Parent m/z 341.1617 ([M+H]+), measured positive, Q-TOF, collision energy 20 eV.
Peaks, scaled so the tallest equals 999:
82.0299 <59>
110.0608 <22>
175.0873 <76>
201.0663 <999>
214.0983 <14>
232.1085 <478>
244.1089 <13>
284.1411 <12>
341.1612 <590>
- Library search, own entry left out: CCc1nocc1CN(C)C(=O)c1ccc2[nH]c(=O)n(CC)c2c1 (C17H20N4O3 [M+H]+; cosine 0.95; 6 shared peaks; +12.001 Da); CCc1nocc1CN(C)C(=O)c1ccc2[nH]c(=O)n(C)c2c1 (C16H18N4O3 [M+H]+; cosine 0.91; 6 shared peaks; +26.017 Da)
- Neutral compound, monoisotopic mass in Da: 340.1535
- Give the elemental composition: C18H20N4O3
- Precursor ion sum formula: C18H21N4O3+
- For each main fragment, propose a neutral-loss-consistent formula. 232.1085 C12H14N3O2+; 201.0663 C11H9N2O2+; 175.0873 C10H11N2O+
- Tentative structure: CCc1nocc1CN(C)C(=O)c1ccc2[nH]c(=O)n(C3CC3)c2c1
- Which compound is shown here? 3-cyclopropyl-N-[(3-ethyl-1,2-oxazol-4-yl)methyl]-N-methyl-2-oxo-2,3-dihydro-1H-1,3-benzodiazole-5-carboxamide
